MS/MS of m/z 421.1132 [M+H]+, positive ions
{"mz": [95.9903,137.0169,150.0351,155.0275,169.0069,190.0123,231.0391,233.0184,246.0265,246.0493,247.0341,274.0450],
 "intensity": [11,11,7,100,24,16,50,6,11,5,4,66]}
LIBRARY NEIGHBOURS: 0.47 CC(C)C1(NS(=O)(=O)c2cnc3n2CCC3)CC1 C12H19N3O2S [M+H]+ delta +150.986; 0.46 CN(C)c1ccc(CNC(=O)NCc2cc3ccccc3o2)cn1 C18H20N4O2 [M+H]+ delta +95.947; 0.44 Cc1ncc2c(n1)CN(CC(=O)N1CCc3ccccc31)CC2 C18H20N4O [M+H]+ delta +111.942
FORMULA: C22H17FN4O2S
FRAGMENTS: 274.0450 C13H9FN3OS+; 246.0493 C12H9FN3S+
GROUPS: amide, benzene ring, thiazole, aryl fluoride
SMILES: Cc1nc2c(=O)n(CC(=O)N3CCc4ccccc43)nc(-c3ccc(F)cc3)c2s1
INSTRUMENT: Orbitrap ID-X
COLLISION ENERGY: NCE 60
